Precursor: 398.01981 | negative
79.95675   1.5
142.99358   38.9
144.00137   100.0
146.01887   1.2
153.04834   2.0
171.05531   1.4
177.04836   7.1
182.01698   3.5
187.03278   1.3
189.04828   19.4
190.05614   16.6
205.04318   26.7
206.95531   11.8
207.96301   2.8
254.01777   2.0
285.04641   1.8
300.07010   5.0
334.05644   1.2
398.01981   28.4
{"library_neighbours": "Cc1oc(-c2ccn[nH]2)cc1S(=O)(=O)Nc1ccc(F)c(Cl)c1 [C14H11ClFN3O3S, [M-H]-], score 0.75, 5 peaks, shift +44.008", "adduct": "[M-H]-", "candidate_formulas": "C11H15ClF5N3OS2 (+1.4 ppm), C18H14N3O2PS2 (+1.5 ppm), C16H15ClFN3O2S2 (-1.8 ppm), C13H7F6N3O5 (-4.8 ppm); 111 CHNOPSFCl formulas within 5 ppm", "formula": "C16H15ClFN3O2S2", "smiles": "Cc1cc(-c2c(C)sc(C)c2S(=O)(=O)Nc2ccc(F)c(Cl)c2)n[nH]1", "instrument": "Orbitrap ID-X", "collision_energy": "NCE 45"}
